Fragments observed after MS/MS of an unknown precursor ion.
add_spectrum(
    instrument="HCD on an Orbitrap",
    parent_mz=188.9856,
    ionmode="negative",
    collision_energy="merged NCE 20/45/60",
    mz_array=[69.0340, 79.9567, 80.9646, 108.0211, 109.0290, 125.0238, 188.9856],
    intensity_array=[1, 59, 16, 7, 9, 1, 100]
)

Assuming [M-H]-, what neutral mass results? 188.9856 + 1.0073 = 189.9929 Da.
A 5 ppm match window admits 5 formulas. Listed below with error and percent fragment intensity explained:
C4H8F2O2S2 -2.6 ppm, 3%
C7H7FOS2 +3.4 ppm, 1%
C6H6O5S -3.8 ppm, 100%
C4H8F2O2S2 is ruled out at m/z 79.9567, a fragment that C6H6O5S explains as O3S-.
C6H6O5S was retained as the molecular formula: -3.8 ppm, RDBE 4, best fragment agreement.
So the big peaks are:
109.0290 C6H5O2-, loss of sulfur trioxide (O3S)
108.0211 C6H4O2-, loss of HO3S
80.9646 HO3S-, loss of C6H4O2
79.9567 O3S-, loss of C6H5O2; SO3 radical anion
Superclass/class: Benzenoids > Benzene and substituted derivatives > Benzenesulfonic acids and derivatives
The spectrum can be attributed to 2,5-Dihydroxybenzenesulfonic Acid, C6H6O5S, O=S(=O)(O)c1cc(O)ccc1O.
